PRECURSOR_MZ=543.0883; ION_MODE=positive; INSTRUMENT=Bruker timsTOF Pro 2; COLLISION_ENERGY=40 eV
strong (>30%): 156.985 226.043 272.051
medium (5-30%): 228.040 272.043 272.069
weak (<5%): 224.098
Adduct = [2M+H]+
Neutral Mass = 271.0411
Formula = C12H11ClFNO3
Precursor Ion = C24H23Cl2F2N2O6+
Fragments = 226.043 C11H10ClFNO+; 156.985 C7H3ClFO+
Smiles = O=C(O)C1CCCN1C(=O)c1cccc(F)c1Cl
